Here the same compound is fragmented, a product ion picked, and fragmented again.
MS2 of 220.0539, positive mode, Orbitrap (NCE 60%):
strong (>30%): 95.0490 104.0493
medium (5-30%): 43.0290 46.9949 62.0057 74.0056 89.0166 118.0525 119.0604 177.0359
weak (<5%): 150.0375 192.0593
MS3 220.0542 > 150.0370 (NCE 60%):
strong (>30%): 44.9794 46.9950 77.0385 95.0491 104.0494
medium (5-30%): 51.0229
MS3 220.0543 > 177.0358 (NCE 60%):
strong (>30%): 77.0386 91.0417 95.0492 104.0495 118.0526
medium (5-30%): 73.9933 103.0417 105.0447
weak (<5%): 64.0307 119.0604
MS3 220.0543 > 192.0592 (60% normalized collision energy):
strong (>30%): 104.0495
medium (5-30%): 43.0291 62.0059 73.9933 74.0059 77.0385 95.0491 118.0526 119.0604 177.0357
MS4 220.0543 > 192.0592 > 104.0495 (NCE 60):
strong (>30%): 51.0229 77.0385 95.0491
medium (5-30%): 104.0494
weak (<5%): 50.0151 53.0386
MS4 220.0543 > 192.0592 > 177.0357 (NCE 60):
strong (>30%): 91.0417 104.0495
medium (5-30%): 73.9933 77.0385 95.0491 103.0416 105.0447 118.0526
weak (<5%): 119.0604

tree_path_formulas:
C10H10N3OS+ -(CO)-> C9H10N3S+ -(CH3)-> C8H7N3S+
1. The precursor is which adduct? [M+H]+
2. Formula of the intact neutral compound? C10H9N3OS
3. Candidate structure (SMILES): CSc1nc(=O)c(-c2ccccc2)n[nH]1
